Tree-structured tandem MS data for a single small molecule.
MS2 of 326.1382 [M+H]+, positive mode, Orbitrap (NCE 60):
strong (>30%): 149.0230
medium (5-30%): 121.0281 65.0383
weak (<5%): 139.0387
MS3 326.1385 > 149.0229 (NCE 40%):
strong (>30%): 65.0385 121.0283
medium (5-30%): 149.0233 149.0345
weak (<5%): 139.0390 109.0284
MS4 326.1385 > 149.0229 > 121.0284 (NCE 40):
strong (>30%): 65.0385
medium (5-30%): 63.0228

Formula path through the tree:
C19H20NO4+ -(C11H15NO)-> C8H5O3+ -(CO)-> C7H5O2+
FORMULA: C19H19NO4
SMILES: CN(CC1Cc2ccccc2CO1)C(=O)c1ccc2c(c1)OCO2
